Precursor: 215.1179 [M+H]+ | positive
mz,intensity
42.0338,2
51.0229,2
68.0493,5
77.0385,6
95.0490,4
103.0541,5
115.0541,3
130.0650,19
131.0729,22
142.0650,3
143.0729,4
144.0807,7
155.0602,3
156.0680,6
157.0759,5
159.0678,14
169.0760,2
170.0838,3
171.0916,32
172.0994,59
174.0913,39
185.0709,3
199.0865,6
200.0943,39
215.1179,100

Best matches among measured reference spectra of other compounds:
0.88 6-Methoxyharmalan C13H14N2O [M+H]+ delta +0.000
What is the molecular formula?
C13H14N2O
So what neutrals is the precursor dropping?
CH3 (a methyl radical) to 200.0943, C2H3N (acetonitrile) to 174.0913
Telltale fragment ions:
130.0650 = indolylmethyl (quinolinium), 77.0385 = phenyl
Assign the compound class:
Alkaloids and derivatives / Harmala alkaloids
Structural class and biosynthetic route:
Alkaloids / Tryptophan alkaloids / Carboline alkaloids
Predicted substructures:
methoxy; benzene ring; indole
Propose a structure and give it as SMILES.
COc1ccc2c3c([nH]c2c1)C(C)=NCC3
Compound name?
harmaline
MS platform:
Orbitrap ID-X, MSn scans merged into one pseudo-MS2
CE:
merged NCE 20/40/60
